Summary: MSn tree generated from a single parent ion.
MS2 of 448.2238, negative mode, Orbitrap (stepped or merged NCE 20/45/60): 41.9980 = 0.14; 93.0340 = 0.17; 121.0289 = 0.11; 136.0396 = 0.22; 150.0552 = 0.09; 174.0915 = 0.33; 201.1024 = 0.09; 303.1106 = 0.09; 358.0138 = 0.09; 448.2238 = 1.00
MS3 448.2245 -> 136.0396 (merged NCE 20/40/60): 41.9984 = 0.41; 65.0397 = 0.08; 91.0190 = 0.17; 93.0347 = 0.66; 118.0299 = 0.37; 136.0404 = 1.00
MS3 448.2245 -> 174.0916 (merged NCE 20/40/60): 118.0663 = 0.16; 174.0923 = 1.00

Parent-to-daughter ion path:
C26H30N3O4- -(C19H24N2O2)-> C7H6NO2-
C26H30N3O4- -(C15H18N2O3)-> C11H12NO-
Q: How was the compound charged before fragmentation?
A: [M-H]-
Q: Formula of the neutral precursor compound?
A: C26H31N3O4
Q: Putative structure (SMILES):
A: CCC(=O)Nc1ccc2c(c1)CN(C(=O)c1ccccc1OC)C(C(=O)N1CCCCC1)C2
Q: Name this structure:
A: N-[2-(2-METHOXYBENZOYL)-3-(PIPERIDINE-1-CARBONYL)-1,2,3,4-TETRAHYDROISOQUINOLIN-7-YL]PROPANAMIDE
